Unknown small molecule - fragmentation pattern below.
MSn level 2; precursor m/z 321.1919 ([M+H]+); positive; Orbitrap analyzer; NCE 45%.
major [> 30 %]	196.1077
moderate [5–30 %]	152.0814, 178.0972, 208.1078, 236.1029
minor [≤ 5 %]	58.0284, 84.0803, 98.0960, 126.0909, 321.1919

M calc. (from [M+H]+): 321.1919 - 1.0073 = 320.1846 Da
Note: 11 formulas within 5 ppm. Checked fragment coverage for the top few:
C16H24N4O3 -0.7 ppm, 100%
C11H25ClN8O +2.0 ppm, 85%
C10H25N8O2P +2.5 ppm, 86%
C9H24N10OS -2.8 ppm, 21%
C9H21FN10O2 +4.1 ppm, 86%
The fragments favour C16H24N4O3 (-0.7 ppm; RDBE 7).
Main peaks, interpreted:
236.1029 C11H14N3O3+, loss of C5H11N
208.1078 C10H14N3O2+, loss of C6H11NO
196.1077 C9H14N3O2+, loss of C7H11NO
178.0972 C9H12N3O+, loss of C7H13NO2
152.0814 C7H10N3O+, loss of C9H15NO2
Rough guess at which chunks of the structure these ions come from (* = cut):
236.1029 *C(=O)Cn1c(N2CCOCC2)nc(C)cc1=O
208.1078 *Cn1c(N2CCOCC2)nc(C)cc1=O
196.1077 *n1c(N2CCOCC2)nc(C)cc1=O
The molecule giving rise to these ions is Cc1cc(=O)n(CC(=O)NC2CCCC2)c(N2CCOCC2)n1 (C16H24N4O3).
